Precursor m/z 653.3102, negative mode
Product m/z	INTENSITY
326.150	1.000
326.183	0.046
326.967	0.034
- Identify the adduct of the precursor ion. [2M-H]-
- Molecular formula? C18H21N3O3
- Annotate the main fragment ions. 326.150 C18H20N3O3-
- MS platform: Bruker timsTOF Pro 2
- Collision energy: 20 eV
- Collision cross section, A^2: 267.0
